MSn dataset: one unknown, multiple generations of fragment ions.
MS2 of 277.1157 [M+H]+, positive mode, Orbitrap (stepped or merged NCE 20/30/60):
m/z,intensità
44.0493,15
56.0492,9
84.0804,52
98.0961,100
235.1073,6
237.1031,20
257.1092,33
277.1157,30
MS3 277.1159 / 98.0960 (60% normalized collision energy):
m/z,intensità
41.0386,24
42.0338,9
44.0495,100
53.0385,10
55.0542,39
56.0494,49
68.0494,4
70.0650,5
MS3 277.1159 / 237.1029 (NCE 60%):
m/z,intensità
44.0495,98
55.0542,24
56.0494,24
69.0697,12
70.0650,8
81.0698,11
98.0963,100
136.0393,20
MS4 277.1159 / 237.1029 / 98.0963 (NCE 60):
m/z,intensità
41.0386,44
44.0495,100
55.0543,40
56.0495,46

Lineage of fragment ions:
C12H16F3N2O2+, minus C6H4F3NO2 gives C6H12N+
C12H16F3N2O2+, minus F2H2 gives C12H14FN2O2+, minus C6H2FNO2 gives C6H12N+
1. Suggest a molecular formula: C12H15F3N2O2
2. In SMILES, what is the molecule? O=C(O)c1cn(CC2CCCCN2)cc1C(F)(F)F
